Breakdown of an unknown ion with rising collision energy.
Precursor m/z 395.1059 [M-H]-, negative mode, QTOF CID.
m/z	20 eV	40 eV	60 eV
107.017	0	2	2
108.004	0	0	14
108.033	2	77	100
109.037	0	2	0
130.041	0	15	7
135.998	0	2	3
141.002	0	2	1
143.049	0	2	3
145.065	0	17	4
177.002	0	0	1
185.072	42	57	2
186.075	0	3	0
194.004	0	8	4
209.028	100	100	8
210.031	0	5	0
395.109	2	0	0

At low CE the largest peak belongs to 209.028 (C10H9O3S-); by high CE, 108.033 (C5H4N2O-) is largest.
Q: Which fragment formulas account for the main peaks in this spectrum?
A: 209.028 C10H9O3S-, 185.072 C11H9N2O-, 108.033 C5H4N2O-, 108.004 C6H4S-
Q: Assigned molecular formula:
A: C21H20N2O4S
Q: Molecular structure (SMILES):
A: CCCS(=O)(=O)c1ccccc1C(=O)Nc1ccc(Oc2ccccc2)cn1
